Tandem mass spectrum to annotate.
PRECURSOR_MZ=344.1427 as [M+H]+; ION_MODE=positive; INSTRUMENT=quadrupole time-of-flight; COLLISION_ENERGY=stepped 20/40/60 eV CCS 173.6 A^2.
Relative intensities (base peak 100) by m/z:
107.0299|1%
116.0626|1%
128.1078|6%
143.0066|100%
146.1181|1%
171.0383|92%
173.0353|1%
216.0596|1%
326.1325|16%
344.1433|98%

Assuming [M+H]+, subtracting the adduct gives 344.1427 - 1.0073 = 343.1354 Da for the neutral.
Elemental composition C17H23ClFNO3 (+1.1 ppm, RDBE 6), picked from 58 formulas within 10 ppm.
Going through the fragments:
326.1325 C17H22ClFNO2+, loss of water (H2O)
171.0383 C9H9ClF+, loss of C8H15NO3
128.1078 C7H14NO+, loss of C10H10ClFO2
Pieces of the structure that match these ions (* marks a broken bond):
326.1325 *CCC1(CNC(=O)C(C)(C)c2ccc(Cl)cc2F)CCOC1
171.0383 *C(C)(C)c1ccc(Cl)cc1F
128.1078 *CCC1(CN*)CCOC1
Output: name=2-(4-chloro-2-fluorophenyl)-N-{[3-(2-hydroxyethyl)oxolan-3-yl]methyl}-2-methylpropanamide; formula=C17H23ClFNO3; smiles=CC(C)(C(=O)NCC1(CCO)CCOC1)c1ccc(Cl)cc1F
